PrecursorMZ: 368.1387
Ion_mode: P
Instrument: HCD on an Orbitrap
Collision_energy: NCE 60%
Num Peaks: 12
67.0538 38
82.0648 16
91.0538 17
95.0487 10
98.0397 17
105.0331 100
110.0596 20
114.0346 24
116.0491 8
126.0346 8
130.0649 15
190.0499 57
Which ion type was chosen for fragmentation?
[M+H]+
Formula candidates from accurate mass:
C10H19ClF5N7 (+1.0 ppm), C9H24Cl2FN7O3 (+3.4 ppm), C16H22FN5S2 (+3.7 ppm), C12H19F6N3O3 (-4.5 ppm), C20H18FN3O3 (-4.9 ppm); 46 CHNOPSFCl formulas within 5 ppm
Give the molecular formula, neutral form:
C20H18FN3O3
Calculated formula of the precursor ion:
C20H19FN3O3+
Annotated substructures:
amide; benzene ring; pyridine; pyrrolidine; aryl fluoride
Structure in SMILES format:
O=C(c1cc(-c2ccccc2)on1)N1CCC(COc2ccc(F)cn2)C1
